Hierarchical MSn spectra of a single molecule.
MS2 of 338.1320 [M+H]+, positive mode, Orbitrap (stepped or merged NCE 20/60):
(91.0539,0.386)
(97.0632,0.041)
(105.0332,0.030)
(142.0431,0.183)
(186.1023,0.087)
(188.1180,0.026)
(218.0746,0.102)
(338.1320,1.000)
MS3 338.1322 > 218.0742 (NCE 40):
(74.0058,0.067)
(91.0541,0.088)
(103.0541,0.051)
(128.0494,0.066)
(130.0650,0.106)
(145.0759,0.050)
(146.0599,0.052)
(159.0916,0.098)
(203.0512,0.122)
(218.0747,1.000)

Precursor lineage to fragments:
C19H20N3OS+ -(C8H8O)-> C11H12N3S+
Identify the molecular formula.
C19H19N3OS
Structure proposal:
c1ccccc1CCc1nnc(SCC(=O)c2ccccc2)n1C
Title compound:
2-{[4-methyl-5-(2-phenylethyl)-4H-1,2,4-triazol-3-yl]sulfanyl}-1-phenylethanone
